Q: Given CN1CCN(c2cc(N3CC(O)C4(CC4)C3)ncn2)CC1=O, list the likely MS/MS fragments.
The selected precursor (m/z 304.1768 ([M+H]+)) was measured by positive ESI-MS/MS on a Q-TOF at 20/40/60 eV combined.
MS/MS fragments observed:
111.118	9
122.061	7
137.098	10
142.007	5
144.057	6
159.056	8
162.078	5
185.082	57
190.062	5
304.176	100
CCS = 200.7
